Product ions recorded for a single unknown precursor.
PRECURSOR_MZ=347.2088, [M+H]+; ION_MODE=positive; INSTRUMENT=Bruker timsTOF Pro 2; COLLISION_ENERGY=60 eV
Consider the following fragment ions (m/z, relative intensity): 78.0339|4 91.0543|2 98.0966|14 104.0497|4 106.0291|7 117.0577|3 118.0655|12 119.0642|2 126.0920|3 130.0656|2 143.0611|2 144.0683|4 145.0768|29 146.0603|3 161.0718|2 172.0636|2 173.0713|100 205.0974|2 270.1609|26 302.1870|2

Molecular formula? C18H26N4O3. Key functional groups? amide; methoxy; aniline nitrogen; pyridine; piperidine; pyrrolidine. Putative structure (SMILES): COC1CC(C(N)=O)N(c2ccc(C(=O)N3CCC(C)CC3)cn2)C1.
